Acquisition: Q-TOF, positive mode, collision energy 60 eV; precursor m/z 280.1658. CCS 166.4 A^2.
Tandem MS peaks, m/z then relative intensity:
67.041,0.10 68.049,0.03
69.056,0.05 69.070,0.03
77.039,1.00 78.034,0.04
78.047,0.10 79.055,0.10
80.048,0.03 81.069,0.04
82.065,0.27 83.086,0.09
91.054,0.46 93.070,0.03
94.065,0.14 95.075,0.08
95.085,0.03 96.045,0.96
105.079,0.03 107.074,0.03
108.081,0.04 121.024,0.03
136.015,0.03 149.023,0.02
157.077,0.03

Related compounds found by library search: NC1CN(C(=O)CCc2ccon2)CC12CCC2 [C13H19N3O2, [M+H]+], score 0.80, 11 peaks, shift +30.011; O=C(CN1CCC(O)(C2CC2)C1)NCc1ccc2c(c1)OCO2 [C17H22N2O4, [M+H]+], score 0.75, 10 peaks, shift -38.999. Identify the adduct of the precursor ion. [M+H]+. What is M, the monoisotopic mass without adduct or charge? 279.1583. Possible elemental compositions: C14H21N3O3 (+0.8 ppm), C14H24ClF2N (+7.1 ppm), C12H20F3N3O (+9.6 ppm); 11 CHNOPSFCl formulas within 10 ppm. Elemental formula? C14H21N3O3. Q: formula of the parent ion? C14H22N3O3+. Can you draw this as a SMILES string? Cc1cc(COCC(=O)NC2CC(N)C23CCC3)no1.
